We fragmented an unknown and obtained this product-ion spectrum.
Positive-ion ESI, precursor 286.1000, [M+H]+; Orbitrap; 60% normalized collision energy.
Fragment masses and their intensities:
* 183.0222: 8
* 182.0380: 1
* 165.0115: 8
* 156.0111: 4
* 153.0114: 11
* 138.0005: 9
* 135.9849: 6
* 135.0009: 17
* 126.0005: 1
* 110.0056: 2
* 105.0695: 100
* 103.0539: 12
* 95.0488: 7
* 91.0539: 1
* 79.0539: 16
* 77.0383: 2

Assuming [M+H]+, what neutral mass results? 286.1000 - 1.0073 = 285.0927 Da.
A 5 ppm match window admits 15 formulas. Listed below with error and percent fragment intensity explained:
C12H13F2N3O3 +0.8 ppm, 67%
C8H12FN9S +2.4 ppm, 72%
C15H15N3OS -3.0 ppm, 94%
C15H12FN3O2 +4.8 ppm, 69%
With C15H15N3OS, the peak at m/z 153.0114 becomes C6H5N2OS+; with C8H12FN9S it stays unassigned.
With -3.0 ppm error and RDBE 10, C15H15N3OS fits the fragments better than the alternatives.
Interpretation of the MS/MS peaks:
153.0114 C6H5N2OS+, loss of C9H11N
135.0009 C6H3N2S+, loss of C9H13NO
105.0695 C8H9+, loss of C7H7N3OS
103.0539 C8H7+, loss of C7H9N3OS
79.0539 C6H7+, loss of C9H9N3OS
Candidate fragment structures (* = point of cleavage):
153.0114 *c1nc(=O)c2sccc2[nH]1
105.0695 *C(C)c1ccccc1
103.0539 *C(C)c1ccccc1
79.0539 *c1ccccc1
Thus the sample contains 2-{[(1-phenylethyl)amino]methyl}-3H,4H-thieno[3,2-d]pyrimidin-4-one (C15H15N3OS), drawn as CC(NCc1nc(=O)c2sccc2[nH]1)c1ccccc1.
